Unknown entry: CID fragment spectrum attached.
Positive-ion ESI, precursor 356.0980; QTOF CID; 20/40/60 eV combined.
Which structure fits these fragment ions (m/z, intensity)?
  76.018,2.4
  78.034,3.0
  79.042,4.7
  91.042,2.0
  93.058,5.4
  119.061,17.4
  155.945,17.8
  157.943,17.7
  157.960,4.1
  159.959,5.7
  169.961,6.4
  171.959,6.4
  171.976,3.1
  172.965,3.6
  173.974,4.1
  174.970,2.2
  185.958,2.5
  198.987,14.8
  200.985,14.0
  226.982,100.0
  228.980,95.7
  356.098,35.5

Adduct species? [M+H]+. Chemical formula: C15H22BrN3O2. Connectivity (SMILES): COC1CCCN(C(=O)c2cc(Br)cnc2N(C)C)CC1.
